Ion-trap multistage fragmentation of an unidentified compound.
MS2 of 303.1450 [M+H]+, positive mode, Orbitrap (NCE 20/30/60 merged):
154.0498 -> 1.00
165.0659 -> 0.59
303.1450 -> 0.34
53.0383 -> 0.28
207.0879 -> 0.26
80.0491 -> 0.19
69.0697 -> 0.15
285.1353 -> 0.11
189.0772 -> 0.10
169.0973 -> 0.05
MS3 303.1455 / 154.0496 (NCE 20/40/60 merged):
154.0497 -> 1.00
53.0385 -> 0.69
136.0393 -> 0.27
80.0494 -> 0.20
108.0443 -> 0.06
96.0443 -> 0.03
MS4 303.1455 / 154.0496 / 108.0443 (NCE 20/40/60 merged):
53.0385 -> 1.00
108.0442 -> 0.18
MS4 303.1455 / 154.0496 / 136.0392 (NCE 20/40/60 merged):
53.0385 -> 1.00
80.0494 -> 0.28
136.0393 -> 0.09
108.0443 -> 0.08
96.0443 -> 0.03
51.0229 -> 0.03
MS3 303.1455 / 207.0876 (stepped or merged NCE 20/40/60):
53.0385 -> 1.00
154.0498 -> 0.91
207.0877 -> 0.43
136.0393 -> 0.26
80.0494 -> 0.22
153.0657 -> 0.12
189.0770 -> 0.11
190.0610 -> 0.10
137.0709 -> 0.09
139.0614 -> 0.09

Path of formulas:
C15H19N4O3+, minus C6H8O gives C9H11N4O2+
Give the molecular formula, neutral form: C15H18N4O3
2D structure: O=C(NCc1noc(C2CCCC2)n1)c1coc(C2CC2)n1
